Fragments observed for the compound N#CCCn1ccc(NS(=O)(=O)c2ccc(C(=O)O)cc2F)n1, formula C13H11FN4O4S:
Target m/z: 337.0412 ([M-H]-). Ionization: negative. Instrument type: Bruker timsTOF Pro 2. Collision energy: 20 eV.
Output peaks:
major (over 30%): 220.0185 [C9H6N3O2S-]
moderate (5 to 30%): 264.0078 [C10H6N3O4S-], 284.0142 [C10H7FN3O4S-], 158.9918 [C6H4FO2S-], 337.0405 [C13H10FN4O4S-], 240.0250 [C9H7FN3O2S-]
minor (up to 5%): 95.0298 [C6H4F-]
CCS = 239.2
